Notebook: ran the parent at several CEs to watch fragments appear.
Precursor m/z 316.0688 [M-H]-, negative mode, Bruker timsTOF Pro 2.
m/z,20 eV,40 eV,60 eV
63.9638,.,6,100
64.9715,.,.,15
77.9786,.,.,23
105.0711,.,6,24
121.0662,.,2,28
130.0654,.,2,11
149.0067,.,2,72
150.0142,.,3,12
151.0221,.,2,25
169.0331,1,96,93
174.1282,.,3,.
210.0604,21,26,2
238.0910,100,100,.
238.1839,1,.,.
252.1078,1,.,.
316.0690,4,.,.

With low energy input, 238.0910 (C12H16NO2S-) is the prominent product ion; with high energy input, 63.9638 (O2S-) is.
{"fragments": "238.0910 C12H16NO2S-, 210.0604 C10H12NO2S-, 169.0331 C8H9O2S-, 151.0221 C8H7OS-, 150.0142 C8H6OS-, 149.0067 C8H5OS-, 105.0711 C8H9-, 77.9786 CH2O2S-", "formula": "C13H19NO4S2", "smiles": "O=S(=O)(NC1CS(=O)(=O)C1(C)C)c1ccccc1CC"}
